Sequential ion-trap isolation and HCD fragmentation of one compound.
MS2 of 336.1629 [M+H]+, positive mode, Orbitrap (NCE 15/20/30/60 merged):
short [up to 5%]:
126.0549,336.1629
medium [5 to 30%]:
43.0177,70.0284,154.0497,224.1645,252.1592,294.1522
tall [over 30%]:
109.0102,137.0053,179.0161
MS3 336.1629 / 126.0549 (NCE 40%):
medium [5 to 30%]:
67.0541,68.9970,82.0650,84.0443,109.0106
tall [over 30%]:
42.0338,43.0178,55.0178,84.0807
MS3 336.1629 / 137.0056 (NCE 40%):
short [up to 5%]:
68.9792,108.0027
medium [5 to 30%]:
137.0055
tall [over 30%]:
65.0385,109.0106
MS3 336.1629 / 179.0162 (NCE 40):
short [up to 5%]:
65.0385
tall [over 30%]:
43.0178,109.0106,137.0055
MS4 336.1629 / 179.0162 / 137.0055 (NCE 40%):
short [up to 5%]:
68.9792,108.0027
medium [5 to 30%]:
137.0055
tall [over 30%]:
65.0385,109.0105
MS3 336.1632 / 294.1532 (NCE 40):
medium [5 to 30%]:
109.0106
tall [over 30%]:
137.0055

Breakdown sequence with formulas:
C18H26NO3S+, minus C12H18OS gives C6H8NO2+
C18H26NO3S+, minus C11H21NO2 gives C7H5OS+
C18H26NO3S+, minus C9H19NO gives C9H7O2S+, minus C2H2O gives C7H5OS+
C18H26NO3S+, minus C2H2O gives C16H24NO2S+
Molecular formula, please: C18H25NO3S. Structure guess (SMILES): CCCCC(CC)CN1C(=O)C(O)=C(C(C)=O)C1c1cccs1.
